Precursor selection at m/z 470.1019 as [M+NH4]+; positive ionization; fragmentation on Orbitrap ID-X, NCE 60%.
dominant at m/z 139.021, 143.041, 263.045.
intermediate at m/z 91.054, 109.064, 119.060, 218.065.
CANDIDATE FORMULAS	C20H18F2N2O4S2 (+1.0 ppm), C24H13N4O4P (+1.4 ppm), C14H16Cl2F2N8O3 (-2.2 ppm), C23H17O8P (+4.4 ppm); 199 CHNOPSFCl formulas within 5 ppm
FORMULA	C20H18F2N2O4S2
FRAGMENTS	143.041 C6H5F2N2+; 91.054 C7H7+
RDBE	12
GROUPS	aniline nitrogen, sulfonamide, benzene ring, aryl fluoride
SMILES	Cc1ccc(S(=O)(=O)Nc2cc(F)c(F)cc2NS(=O)(=O)c2ccc(C)cc2)cc1
